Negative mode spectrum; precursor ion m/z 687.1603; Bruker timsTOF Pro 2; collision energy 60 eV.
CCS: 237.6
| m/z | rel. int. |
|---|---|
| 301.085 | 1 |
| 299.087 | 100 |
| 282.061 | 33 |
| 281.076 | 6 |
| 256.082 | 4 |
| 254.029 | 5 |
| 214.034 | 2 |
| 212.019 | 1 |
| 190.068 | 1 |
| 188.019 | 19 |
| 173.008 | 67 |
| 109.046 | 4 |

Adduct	[2M-H]-
Formula	C14H17FN2O5S
Precursor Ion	C28H33F2N4O10S2-
Groups	carboxylic acid, amide, sulfonamide, benzene ring, aryl fluoride
Smiles	Cc1cc(S(=O)(=O)NCC2(CC(N)=O)CC2)cc(C(=O)O)c1F
